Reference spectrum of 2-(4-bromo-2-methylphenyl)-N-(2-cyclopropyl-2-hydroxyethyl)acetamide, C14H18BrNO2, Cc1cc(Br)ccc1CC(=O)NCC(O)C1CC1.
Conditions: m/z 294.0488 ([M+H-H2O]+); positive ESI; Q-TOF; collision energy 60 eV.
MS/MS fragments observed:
strong (>30%): 78.0465 103.0542 104.0622 182.9810
medium (5-30%): 77.0385 84.0809
weak (<5%): 67.0544 68.0491 69.0575 102.0471
CCS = 162.0
